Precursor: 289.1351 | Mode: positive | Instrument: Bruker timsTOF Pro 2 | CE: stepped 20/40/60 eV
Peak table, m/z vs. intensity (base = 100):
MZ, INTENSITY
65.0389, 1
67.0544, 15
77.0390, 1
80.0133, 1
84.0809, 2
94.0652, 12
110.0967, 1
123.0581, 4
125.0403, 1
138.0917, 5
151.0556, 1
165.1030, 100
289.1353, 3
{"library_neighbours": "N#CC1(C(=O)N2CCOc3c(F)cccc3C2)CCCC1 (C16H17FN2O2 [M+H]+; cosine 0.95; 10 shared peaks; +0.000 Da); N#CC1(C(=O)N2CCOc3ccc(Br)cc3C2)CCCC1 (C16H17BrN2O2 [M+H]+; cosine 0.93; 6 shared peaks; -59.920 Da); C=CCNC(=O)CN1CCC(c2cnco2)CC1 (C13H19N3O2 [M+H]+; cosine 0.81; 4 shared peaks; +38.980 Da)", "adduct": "[M+H]+", "candidate_formulas": "C9H17FN8S (-0.9 ppm), C18H21ClO (-0.9 ppm), C16H17FN2O2 (+1.4 ppm), C19H16N2O (+5.4 ppm), C9H22F2N4S2 (+8.4 ppm); 27 CHNOPSFCl formulas within 10 ppm", "formula": "C16H17FN2O2", "rdbe": "9", "smiles": "N#CC1(C(=O)N2CCOc3cccc(F)c3C2)CCCC1", "name": "1-(6-fluoro-2,3,4,5-tetrahydro-1,4-benzoxazepine-4-carbonyl)cyclopentane-1-carbonitrile"}
